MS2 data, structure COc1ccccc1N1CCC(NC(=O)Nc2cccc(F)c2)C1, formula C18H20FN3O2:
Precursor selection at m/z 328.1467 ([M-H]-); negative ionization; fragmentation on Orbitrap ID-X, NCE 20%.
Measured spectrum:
282.119 = 1000
110.041 = 634
281.116 = 69
95.061 = 37
44.998 = 25
157.040 = 24
